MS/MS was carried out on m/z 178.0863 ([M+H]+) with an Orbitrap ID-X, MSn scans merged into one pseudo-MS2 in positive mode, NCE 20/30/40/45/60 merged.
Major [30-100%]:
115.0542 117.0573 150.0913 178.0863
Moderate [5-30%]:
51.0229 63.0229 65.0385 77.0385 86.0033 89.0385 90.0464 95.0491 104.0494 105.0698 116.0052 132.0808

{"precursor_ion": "C10H12NO2+", "formula": "C10H11NO2", "rdbe": "6", "groups": "carboxylic acid, pyridine", "smiles": "O=C(O)c1ccc2c(n1)CCCC2"}
